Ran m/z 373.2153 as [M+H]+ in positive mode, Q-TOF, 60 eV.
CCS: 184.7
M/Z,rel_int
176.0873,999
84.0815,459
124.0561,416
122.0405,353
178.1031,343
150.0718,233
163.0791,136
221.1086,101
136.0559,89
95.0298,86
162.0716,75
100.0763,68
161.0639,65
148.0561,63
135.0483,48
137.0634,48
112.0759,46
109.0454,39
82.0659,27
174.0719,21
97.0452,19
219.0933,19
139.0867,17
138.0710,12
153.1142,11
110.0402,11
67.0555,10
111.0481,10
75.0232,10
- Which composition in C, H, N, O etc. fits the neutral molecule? C19H25FN6O
- Top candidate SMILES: O=C(NCC1CCN(c2ccc(F)cc2)C1)N1CCCC1Cn1cncn1
